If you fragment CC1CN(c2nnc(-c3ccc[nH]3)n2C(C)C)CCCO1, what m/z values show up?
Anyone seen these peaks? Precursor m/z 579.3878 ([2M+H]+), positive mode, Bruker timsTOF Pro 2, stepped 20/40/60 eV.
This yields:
-----
290.197 [1000] (C15H24N5O+)
248.150 [552] (C12H18N5O+)
204.127 [85]
204.113 [51] (C11H14N3O+)
220.121 [27] (C10H14N5O+)
-----
Collision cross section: 246.0
